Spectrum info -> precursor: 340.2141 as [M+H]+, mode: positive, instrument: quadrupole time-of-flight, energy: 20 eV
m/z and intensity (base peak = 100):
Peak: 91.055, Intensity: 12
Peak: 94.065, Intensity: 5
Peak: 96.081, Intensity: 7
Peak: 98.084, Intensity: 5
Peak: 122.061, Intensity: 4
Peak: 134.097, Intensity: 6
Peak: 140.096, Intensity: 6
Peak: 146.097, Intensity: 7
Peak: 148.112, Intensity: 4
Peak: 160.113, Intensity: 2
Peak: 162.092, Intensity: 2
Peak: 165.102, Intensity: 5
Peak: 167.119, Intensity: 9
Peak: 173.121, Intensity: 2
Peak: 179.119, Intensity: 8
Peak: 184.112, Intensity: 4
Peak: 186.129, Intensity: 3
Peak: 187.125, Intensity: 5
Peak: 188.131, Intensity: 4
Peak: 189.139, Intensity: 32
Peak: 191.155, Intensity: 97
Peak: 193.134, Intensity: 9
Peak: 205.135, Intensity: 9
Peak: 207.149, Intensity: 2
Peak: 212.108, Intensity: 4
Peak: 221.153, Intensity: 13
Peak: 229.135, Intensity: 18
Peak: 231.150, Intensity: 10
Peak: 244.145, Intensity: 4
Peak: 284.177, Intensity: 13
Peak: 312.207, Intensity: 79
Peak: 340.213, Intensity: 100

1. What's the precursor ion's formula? C19H26N5O+
2. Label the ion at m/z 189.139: C12H17N2+
3. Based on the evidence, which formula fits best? C19H25N5O
4. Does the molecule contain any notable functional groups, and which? amide, tertiary amine, benzene ring
5. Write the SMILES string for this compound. O=C(Cn1cc(C2CC2)nn1)N1CCCN(Cc2ccccc2)CC1
